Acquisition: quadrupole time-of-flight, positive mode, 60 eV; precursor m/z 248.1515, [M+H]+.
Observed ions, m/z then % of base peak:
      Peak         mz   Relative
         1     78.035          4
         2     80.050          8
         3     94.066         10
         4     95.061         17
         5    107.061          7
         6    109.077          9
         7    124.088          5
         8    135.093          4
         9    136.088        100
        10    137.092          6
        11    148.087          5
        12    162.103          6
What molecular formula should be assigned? C12H17N5O. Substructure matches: aniline nitrogen; urea; pyrimidine. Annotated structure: Cc1cc(N2CC(N3CCNC3=O)C2)nc(C)n1.
